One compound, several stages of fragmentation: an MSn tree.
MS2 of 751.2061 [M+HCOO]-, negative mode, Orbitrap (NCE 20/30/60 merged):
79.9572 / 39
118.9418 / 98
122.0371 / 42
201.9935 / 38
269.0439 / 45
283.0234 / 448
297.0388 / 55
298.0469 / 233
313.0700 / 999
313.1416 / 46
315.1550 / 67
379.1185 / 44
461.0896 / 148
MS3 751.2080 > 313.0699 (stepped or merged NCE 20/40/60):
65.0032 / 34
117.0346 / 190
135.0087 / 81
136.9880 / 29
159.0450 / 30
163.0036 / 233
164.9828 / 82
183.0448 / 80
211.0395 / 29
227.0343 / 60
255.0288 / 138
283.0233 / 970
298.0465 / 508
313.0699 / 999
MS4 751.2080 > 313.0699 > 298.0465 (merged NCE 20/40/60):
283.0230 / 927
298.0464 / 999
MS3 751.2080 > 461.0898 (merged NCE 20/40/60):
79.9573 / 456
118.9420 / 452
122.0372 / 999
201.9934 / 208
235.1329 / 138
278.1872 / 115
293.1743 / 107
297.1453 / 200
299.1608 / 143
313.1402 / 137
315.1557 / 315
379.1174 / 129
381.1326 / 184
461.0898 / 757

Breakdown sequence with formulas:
C34H39O19- -(C17H26O13)-> C17H13O6- -(CH3)-> C16H10O6-
C34H39O19- -(C9H22O10)-> C25H17O9-
FORMULA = C33H38O17
NAME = Isolinariinn C
SMILES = COc1ccc(-c2cc(=O)c3c(O)c(OC)c(OC4OC(COC5OC(C)C(O)C(OC(C)=O)C5OC(C)=O)C(O)C(O)C4O)cc3o2)cc1
